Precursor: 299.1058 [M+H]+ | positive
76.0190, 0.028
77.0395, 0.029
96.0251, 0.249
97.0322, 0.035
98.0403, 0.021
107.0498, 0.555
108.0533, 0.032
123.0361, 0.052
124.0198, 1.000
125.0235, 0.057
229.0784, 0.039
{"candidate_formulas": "C14H11FN6O (+2.3 ppm), C15H19ClO4 (+4.5 ppm), C18H15FO3 (-6.7 ppm), C13H15FN2O5 (+6.8 ppm); 46 CHNOPSFCl formulas within 10 ppm", "formula": "C14H11FN6O", "fragments": "124.0198 C6H3FNO+, 123.0361 C6H4FN2+, 96.0251 C5H3FN+", "smiles": "O=C(Nc1ccc(Cc2nnn[nH]2)cc1)c1ccncc1F", "instrument": "Bruker timsTOF Pro 2", "collision_energy": "40 eV", "ccs": "161.8"}
